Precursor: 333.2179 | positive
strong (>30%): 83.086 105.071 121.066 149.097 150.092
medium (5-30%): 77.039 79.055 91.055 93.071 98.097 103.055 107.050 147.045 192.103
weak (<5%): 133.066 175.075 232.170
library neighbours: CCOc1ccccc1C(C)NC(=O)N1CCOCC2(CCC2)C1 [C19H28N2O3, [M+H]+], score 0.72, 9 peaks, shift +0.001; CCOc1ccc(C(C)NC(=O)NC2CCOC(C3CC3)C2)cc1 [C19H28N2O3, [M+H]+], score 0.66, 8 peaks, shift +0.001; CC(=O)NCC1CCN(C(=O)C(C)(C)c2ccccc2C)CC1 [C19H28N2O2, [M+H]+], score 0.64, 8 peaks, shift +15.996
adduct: [M+H]+
candidate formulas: C16H29FN2O4 (-1.5 ppm), C19H28N2O3 (+1.9 ppm), C14H29ClN6O (+4.5 ppm); 19 CHNOPSFCl formulas within 10 ppm
formula: C19H28N2O3
fragments: 150.092 C9H12NO+, 149.097 C10H13O+, 121.066 C8H9O+, 105.071 C8H9+, 83.086 C6H11+
smiles: CCOc1ccccc1C(CC(=O)NC1CCCCC1)NC(C)=O
instrument: Bruker timsTOF Pro 2
collision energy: 40 eV
ccs: 186.6
